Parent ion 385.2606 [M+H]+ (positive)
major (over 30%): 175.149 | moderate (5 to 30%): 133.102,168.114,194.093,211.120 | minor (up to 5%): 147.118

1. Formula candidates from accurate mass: C15H32N10S (+0.3 ppm), C22H32N4O2 (+2.1 ppm), C20H31F3N4 (+8.4 ppm); 38 CHNOPSFCl formulas within 10 ppm
2. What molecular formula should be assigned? C22H32N4O2
3. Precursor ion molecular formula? C22H33N4O2+
4. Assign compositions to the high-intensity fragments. 211.120 C9H15N4O2+, 194.093 C9H12N3O2+, 175.149 C13H19+, 168.114 C8H14N3O+, 133.102 C10H13+
5. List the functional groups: urea, benzene ring, piperidine
6. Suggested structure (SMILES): CCCc1ccc(C(NC(=O)N2CCC(c3nc(C)no3)CC2)C(C)C)cc1
7. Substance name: 4-(3-methyl-1,2,4-oxadiazol-5-yl)-N-[2-methyl-1-(4-propylphenyl)propyl]piperidine-1-carboxamide
8. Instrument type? Bruker timsTOF Pro 2
9. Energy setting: 20 eV
10. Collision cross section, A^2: 292.4
